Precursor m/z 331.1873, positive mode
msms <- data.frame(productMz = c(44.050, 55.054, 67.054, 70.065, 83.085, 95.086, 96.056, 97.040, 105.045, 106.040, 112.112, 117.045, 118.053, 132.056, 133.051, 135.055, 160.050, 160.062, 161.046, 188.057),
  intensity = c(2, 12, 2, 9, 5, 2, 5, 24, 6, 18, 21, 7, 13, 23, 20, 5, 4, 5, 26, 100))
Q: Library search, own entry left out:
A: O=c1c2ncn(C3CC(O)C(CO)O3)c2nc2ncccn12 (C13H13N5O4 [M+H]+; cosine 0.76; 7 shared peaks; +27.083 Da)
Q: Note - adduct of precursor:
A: [M+H]+
Q: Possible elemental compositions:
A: C16H22N6O2 (-1.2 ppm), C21H24F2O (+1.5 ppm), C18H31ClOS (+4.9 ppm), C24H23F (+5.0 ppm); 17 CHNOPSFCl formulas within 5 ppm
Q: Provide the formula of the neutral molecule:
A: C16H22N6O2
Q: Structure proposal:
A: COCC1(C)CCN(C(=O)Nc2cnn(-c3ncccn3)c2)CC1
Q: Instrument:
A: Orbitrap ID-X
Q: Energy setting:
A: 60% (normalized)
